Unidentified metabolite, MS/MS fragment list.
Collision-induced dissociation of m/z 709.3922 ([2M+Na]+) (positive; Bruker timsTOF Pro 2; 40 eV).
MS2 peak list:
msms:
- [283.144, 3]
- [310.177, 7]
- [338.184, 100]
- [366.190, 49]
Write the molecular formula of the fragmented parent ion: C36H50N10NaO4+
Peak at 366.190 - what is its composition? C18H25N5NaO2+
Deduce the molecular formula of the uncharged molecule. C18H25N5O2
What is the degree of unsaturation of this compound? 9
SMILES: CCc1nnnn1CC(=O)N1CCCCCC1c1ccc(OC)cc1
